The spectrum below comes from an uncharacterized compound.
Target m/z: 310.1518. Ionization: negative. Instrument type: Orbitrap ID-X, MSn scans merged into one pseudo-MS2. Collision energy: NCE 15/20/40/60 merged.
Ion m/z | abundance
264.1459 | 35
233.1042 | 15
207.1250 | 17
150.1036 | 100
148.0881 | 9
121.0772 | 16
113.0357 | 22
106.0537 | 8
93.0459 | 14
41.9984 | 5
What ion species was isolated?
[M+HCOO]-
State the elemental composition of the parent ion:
C13H20N5O4-
Assignment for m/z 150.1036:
C8H12N3-
Neutral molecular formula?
C12H19N5O2
Rings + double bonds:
6
Structure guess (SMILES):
CNC(=O)NCC(=O)N1CCC(c2cnc[nH]2)CC1
